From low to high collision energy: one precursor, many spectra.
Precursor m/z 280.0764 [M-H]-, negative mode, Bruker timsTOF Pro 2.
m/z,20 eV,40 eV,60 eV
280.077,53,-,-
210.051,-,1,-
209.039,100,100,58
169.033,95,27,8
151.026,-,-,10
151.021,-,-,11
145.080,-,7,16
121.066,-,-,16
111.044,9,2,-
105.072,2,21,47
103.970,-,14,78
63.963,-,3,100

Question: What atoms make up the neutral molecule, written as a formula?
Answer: C12H15N3O3S
Question: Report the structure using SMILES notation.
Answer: O=S(=O)(Nc1nnc(CC)o1)c1ccc(C)cc1C
